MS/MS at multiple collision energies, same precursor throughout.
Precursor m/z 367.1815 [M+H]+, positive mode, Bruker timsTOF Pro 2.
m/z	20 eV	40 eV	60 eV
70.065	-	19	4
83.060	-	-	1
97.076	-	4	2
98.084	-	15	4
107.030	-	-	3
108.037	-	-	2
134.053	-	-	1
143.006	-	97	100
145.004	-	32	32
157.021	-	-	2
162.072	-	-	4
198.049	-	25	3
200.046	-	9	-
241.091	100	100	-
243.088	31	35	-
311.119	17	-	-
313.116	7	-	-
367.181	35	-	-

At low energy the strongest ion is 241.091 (C12H15ClFN2+), but at high energy 143.006 (C7H5ClF+) outgrows it.
Q: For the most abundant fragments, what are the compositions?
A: 311.119 C13H17ClFN6+; 241.091 C12H15ClFN2+; 198.049 C10H10ClFN+; 143.006 C7H5ClF+; 98.084 C5H10N2+; 70.065 C4H8N+
Q: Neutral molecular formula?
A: C17H24ClFN6
Q: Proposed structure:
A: CC(C)(C)n1nnnc1CN1CCN(Cc2ccc(F)cc2Cl)CC1
